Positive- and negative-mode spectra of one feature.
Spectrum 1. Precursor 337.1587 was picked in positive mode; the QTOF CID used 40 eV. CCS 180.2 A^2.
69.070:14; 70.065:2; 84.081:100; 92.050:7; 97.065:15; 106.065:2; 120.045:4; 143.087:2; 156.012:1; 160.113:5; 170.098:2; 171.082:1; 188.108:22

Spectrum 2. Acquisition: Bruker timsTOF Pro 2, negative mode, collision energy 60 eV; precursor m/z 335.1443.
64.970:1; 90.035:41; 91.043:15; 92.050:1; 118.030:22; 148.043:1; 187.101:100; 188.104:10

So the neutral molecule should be 336.1514 from 337.1587 as [M+H]+; 336.1516 from 335.1443 as [M-H]-.
Q: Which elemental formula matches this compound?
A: C17H24N2O3S
Q: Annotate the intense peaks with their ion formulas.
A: from the [M+H]+ precursor, 188.108 C12H14NO+; 97.065 C6H9O+; 92.050 C6H6N+; 84.081 C5H10N+; 69.070 C5H9+
Q: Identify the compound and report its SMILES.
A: O=C(Nc1cccc(S(=O)(=O)N2CCCCC2)c1)C1CCCC1
